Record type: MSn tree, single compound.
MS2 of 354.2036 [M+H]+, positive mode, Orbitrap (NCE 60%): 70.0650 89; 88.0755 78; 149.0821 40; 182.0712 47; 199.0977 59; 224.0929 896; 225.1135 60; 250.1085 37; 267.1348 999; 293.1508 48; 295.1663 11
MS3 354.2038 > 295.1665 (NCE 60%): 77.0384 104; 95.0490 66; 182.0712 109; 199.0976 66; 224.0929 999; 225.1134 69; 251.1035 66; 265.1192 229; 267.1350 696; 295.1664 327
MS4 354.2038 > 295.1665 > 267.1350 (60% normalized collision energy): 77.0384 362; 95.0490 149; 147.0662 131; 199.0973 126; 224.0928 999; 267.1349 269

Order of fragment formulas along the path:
C18H24N7O+ -(C2H5NO)-> C16H19N6+ -(C2H4)-> C14H15N6+
Determine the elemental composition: C18H23N7O. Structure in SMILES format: Cn1ncc2c(Nc3ccccc3)nc(N3CCN(CCO)CC3)nc21.
